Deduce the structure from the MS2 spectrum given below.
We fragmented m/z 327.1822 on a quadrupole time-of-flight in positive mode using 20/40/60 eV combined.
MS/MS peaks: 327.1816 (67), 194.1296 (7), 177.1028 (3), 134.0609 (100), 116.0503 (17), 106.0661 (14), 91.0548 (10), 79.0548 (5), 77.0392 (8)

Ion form [M+H]+; neutral M computed as 327.1822 - 1.0073 = 326.1749.
Mass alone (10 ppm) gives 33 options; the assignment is C18H22N4O2, error +2.0 ppm, RDBE 10.
Here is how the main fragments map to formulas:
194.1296 C10H16N3O+, loss of C8H7NO
134.0609 C8H8NO+, loss of C10H15N3O
116.0503 C8H6N+, loss of C10H17N3O2
106.0661 C7H8N+, loss of C11H15N3O2
91.0548 C7H7+, loss of C11H16N4O2
79.0548 C6H7+, loss of C12H16N4O2
77.0392 C6H5+, loss of C12H18N4O2; phenyl
Cleaved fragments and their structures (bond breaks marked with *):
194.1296 *NCc1cccc(N2CCOCC2)n1
134.0609 *C(=O)c1ccccc1NC
106.0661 *c1ccccc1NC
79.0548 *c1ccccc1*
ID: CNc1ccccc1C(=O)NCc1cccc(N2CCOCC2)n1  FORMULA: C18H22N4O2
